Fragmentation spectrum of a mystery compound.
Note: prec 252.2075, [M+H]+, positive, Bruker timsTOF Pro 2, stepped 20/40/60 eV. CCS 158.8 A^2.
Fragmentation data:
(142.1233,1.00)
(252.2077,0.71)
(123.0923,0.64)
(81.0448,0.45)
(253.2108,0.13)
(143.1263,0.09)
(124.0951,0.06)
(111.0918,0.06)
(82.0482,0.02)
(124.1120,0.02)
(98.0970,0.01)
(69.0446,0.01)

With [M+H]+ as the ion type, we get M = 252.2075 - 1.0073 = 251.2002.
3 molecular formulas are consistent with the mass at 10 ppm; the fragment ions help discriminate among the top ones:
C14H25N3O +1.8 ppm, 88%
C11H26FN3O2 -2.7 ppm, 0%
C7H22FN9 +8.0 ppm, 0%
Peak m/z 124.1120 is consistent with C8H14N+, a subformula of C14H25N3O but not of C7H22FN9.
Formula C14H25N3O matches the most product ion signal (+1.8 ppm, 4 rings plus double bonds).
Here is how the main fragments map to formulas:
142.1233 C8H16NO+, loss of C6H10N2
123.0923 C7H11N2+, loss of C7H15NO
111.0918 C6H11N2+, loss of C8H15NO
81.0448 C4H5N2+, loss of C10H21NO
Which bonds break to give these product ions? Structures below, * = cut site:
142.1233 *CN1CCCC(C(C)O)C1
123.0923 *Cc1nccn1C(C)C
111.0918 *c1nccn1C(C)C
81.0448 *Cc1nccn1*
Annotated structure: 1-(1-{[1-(propan-2-yl)-1H-imidazol-2-yl]methyl}piperidin-3-yl)ethan-1-ol (C14H25N3O), CC(O)C1CCCN(Cc2nccn2C(C)C)C1
